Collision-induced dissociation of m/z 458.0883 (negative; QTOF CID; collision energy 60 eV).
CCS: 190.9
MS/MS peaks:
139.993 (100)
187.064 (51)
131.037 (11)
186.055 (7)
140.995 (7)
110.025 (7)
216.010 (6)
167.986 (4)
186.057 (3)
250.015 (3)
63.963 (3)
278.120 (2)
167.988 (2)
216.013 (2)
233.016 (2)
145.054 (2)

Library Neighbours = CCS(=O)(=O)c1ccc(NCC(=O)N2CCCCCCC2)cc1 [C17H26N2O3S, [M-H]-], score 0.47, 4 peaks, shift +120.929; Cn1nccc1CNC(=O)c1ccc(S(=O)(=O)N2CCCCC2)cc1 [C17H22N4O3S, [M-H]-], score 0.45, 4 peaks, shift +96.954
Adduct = [M+HCOO]-
Formula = C19H18F3NO4S
Groups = amide; sulfone; alcohol; benzene ring; pyrrolidine; trifluoromethyl
Smiles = O=S(=O)(Cc1ccccc1)c1cccc(C(=O)N2CCC(O)(C(F)(F)F)C2)c1
Name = 1-(3-phenylmethanesulfonylbenzoyl)-3-(trifluoromethyl)pyrrolidin-3-ol
